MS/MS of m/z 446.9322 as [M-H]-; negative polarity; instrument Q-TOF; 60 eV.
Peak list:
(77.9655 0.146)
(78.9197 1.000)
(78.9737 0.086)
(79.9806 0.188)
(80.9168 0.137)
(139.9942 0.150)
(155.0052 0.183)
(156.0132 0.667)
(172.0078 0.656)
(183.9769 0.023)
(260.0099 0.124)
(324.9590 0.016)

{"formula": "C14H13BrN2O6S2", "smiles": "Cc1cc(Br)cc(C(=O)O)c1NS(=O)(=O)c1ccc(S(N)(=O)=O)cc1", "name": "5-bromo-3-methyl-2-(4-sulfamoylbenzenesulfonamido)benzoic acid"}
